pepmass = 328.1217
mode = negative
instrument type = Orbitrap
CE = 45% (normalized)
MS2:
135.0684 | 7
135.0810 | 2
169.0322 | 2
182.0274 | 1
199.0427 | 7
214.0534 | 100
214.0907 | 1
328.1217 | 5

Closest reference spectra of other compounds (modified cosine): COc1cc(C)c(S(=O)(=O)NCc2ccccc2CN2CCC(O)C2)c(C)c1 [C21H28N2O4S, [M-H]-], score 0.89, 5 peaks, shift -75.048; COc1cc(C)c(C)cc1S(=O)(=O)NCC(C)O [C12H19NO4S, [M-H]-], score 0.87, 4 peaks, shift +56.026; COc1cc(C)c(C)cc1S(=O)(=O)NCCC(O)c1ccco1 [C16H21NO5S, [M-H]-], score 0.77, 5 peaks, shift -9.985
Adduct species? [M-H]-
State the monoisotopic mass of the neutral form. 329.1297
Formula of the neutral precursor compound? C15H23NO5S
Q: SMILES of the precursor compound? COc1cc(C)c(C)cc1S(=O)(=O)NCC1(O)CCOCC1
